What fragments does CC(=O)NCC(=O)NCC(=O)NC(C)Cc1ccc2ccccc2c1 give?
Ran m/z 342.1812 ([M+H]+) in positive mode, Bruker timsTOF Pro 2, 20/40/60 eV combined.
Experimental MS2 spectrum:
<pre>
100.040/56 C4H6NO2+
115.055/42
128.063/51 C10H8+
129.069/29 C10H9+
141.070/999 C11H9+
154.078/28 C12H10+
169.102/687 C13H13+
186.128/185 C13H16N+
243.150/583 C15H19N2O+
324.171/49 C19H22N3O2+
</pre>
CCS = 178.0
